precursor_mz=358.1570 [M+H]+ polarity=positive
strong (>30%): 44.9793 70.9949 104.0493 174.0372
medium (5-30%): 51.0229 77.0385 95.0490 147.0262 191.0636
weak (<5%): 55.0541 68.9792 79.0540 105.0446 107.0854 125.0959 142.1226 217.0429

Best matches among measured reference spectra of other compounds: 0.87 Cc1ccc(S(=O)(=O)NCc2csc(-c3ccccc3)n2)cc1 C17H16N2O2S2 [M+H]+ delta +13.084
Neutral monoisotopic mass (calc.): 357.1511
Molecular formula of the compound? C19H23N3O2S
What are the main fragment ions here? 217.0429 C11H9N2OS+, 191.0636 C10H11N2S+, 174.0372 C10H8NS+, 104.0493 C7H6N+, 95.0490 C6H7O+, 77.0385 C6H5+, 51.0229 C4H3+
Is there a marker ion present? 77.0385 = phenyl
Tentative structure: O=C(NCc1csc(-c2ccccc2)n1)NC1CCCC2OCCC12
Any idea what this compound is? 1-(octahydro-1-benzofuran-4-yl)-3-[(2-phenyl-1,3-thiazol-4-yl)methyl]urea
MS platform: Orbitrap ID-X, MSn scans merged into one pseudo-MS2
CE: NCE 20/30/40/60 merged
